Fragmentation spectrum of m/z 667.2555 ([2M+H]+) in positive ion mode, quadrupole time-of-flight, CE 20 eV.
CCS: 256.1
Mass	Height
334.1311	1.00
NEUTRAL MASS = 333.1226
FORMULA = C18H15N5O2
